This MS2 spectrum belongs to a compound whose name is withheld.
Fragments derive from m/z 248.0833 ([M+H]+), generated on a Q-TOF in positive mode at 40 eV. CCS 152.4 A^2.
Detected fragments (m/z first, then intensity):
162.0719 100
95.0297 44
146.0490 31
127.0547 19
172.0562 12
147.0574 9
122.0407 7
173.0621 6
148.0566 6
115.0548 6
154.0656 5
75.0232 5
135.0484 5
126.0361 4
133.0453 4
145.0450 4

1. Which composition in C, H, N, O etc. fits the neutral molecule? C12H10FN3O2
2. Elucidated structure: O=C(O)c1nnn(-c2cccc(F)c2)c1C1CC1
